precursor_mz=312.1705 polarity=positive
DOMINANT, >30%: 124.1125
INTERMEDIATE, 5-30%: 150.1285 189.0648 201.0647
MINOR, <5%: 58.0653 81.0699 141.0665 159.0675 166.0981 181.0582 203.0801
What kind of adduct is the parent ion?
[M+H]+
Which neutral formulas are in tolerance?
C18H21N3O2 (-0.5 ppm), C15H25ClF3N (+1.5 ppm), C10H25N5O4S (+1.6 ppm), C13H22ClN7 (+2.3 ppm), C11H18FN9O (+4.5 ppm); 13 CHNOPSFCl formulas within 5 ppm
Proposed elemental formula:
C18H21N3O2
Functional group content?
imide; benzene ring; pyrazole
Give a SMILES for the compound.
CCc1ccc(N2C(=O)CC(Cn3nc(C)cc3C)C2=O)cc1
Which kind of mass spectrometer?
Orbitrap ID-X
Energy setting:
NCE 45%
